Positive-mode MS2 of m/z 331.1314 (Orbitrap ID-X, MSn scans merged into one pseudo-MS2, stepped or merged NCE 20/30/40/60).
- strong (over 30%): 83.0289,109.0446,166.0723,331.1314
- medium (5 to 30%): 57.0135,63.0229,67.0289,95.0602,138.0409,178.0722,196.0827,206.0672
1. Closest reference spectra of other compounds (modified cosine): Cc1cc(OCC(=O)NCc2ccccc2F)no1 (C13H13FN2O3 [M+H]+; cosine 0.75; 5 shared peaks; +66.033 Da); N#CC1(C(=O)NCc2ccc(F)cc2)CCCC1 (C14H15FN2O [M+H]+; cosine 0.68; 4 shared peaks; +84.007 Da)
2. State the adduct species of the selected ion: [M+H]+
3. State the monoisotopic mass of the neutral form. 330.1241
4. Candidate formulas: C15H15FN6O2 (+0.2 ppm), C16H23ClO5 (+2.2 ppm), C14H19F5O3 (-4.0 ppm); 33 CHNOPSFCl formulas within 5 ppm
5. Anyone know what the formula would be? C15H15FN6O2
6. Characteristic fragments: 109.0446 = fluorobenzyl
7. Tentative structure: n1nc2c(=O)n(CC(=O)NCc3ccc(F)cc3)cnc2n1CC
